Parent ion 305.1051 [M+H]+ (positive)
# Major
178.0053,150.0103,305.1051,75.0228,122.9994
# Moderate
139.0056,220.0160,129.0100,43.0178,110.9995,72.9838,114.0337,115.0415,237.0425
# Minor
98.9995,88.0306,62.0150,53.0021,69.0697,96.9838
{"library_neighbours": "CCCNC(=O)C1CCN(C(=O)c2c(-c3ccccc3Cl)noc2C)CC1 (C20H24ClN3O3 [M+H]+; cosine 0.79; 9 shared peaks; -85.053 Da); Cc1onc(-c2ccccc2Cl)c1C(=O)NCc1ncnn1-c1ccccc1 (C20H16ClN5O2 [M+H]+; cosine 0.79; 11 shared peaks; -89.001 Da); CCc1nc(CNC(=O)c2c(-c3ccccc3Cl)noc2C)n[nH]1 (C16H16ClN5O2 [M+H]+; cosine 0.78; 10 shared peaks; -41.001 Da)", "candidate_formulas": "C16H17ClN2O2 (-0.1 ppm), C11H20ClF3N2S (-3.2 ppm), C13H18ClFN2O3 (-3.9 ppm); 24 CHNOPSFCl formulas within 5 ppm", "formula": "C16H17ClN2O2", "smiles": "N(C(=O)c1c(-c2ccccc2Cl)noc1C)C1CCCC1", "instrument": "Orbitrap ID-X, MSn scans merged into one pseudo-MS2", "collision_energy": "merged NCE 20/30/40/60"}
